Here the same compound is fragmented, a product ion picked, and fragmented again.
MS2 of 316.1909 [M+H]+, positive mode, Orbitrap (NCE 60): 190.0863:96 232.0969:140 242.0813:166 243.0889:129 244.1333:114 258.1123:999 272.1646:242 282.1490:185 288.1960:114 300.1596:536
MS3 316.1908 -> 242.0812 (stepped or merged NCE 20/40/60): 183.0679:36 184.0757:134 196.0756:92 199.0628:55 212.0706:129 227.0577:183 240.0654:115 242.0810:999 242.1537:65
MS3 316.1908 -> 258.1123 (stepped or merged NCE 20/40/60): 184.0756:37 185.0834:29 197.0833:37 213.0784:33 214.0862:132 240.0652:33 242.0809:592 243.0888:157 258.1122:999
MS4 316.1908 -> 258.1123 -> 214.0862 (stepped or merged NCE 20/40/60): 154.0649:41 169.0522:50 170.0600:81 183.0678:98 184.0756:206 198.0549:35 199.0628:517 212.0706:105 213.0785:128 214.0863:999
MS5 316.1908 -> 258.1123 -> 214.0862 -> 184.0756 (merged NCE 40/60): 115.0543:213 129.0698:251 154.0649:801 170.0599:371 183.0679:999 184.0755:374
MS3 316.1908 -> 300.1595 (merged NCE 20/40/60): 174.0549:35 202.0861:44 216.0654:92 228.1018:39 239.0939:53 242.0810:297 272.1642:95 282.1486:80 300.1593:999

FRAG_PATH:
C19H26NO3+ -(C5H14)-> C14H12NO3+
C19H26NO3+ -(C4H10)-> C15H16NO3+ -(C2H4O)-> C13H12NO2+ -(CH2O)-> C12H10NO+
C19H26NO3+ -(CH4)-> C18H22NO3+
1. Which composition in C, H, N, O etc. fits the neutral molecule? C19H25NO3
2. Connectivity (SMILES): c1c2c(cc(OC)c1OC)C1=CC(=O)C(CC(C)C)CN1CC2
